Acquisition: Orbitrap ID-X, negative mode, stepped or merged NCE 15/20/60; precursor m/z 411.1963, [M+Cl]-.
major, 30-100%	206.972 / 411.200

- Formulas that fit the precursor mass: C20H29FN4O2 (-1.5 ppm), C19H33FO6 (+2.1 ppm), C21H33N2O2P (-2.8 ppm); 19 CHNOPSFCl formulas within 5 ppm
- Give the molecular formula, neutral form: C20H29FN4O2
